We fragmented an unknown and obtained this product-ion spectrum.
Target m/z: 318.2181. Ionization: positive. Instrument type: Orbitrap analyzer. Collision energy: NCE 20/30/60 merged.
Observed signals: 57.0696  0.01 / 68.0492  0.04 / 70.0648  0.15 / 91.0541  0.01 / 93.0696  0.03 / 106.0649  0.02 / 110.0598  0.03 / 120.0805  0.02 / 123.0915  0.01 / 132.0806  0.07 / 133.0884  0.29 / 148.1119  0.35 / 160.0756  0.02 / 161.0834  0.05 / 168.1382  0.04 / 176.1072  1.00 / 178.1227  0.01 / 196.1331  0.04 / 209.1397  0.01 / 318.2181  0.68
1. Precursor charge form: [M+H]+
2. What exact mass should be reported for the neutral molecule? 317.2103
3. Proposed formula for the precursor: C18H28N3O2+
4. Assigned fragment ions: 176.1072 C11H14NO+; 148.1119 C10H14N+; 133.0884 C9H11N+; 132.0806 C9H10N+; 70.0648 C4H8N+
5. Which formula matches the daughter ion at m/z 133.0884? C9H11N+
6. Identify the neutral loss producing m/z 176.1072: C7H14N2O
7. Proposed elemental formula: C18H27N3O2
8. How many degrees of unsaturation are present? 7
9. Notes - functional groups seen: amide; pyridine
10. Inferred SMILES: CCc1nc(C(C)C)ccc1C(=O)N1CCCN(C(C)=O)CC1
